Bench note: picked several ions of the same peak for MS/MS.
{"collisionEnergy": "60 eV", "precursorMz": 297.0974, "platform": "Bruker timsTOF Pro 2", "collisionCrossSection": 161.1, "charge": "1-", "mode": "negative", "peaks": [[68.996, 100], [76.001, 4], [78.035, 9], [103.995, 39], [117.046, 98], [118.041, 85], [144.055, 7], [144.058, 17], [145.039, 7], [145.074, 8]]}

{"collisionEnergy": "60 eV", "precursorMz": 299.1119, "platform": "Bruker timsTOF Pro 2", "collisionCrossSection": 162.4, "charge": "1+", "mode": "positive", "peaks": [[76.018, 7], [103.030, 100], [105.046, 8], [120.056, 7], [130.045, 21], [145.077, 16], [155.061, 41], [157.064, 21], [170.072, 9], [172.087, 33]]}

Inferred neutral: 298.1047 from 297.0974 as [M-H]-; 298.1046 from 299.1119 as [M+H]+
1. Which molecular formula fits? C13H13F3N4O
2. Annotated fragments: from the [M+H]+ precursor, 172.087 C10H10N3+, 155.061 C7H8FN2O+, 130.045 C6H6F2N+, 76.018 C5H2N+
3. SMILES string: N#Cc1cccnc1N1CCCC1C(=O)NCC(F)(F)F
